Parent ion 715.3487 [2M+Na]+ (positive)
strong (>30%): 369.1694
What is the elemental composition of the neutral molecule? C21H22N4O
Which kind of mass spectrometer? Bruker timsTOF Pro 2
CE: 20 eV
CCS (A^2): 272.4
